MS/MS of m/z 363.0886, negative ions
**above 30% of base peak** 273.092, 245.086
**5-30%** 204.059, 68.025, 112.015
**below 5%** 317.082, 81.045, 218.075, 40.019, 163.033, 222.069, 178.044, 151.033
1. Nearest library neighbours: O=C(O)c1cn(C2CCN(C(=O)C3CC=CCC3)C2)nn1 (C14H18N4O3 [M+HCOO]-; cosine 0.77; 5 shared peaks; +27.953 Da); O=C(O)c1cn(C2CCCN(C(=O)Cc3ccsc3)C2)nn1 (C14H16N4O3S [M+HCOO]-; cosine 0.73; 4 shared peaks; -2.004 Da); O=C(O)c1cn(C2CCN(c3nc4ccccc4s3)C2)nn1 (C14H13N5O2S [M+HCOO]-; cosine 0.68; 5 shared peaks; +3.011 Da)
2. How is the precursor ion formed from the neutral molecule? [M+HCOO]-
3. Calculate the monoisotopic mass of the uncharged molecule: 318.0899
4. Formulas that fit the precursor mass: C11H8F2N10 (+0.8 ppm), C13H14N6O2S (+1.6 ppm), C10H15FN6O3S (-2.0 ppm), C12H15F5O4 (+4.2 ppm); 39 CHNOPSFCl formulas within 5 ppm
5. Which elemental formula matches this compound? C13H14N6O2S
6. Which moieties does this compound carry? carboxylic acid, thiophene, pyrimidine
7. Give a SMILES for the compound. CCc1cc2c(NCCn3cc(C(=O)O)nn3)ncnc2s1
8. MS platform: Orbitrap ID-X
9. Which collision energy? 20% (normalized)
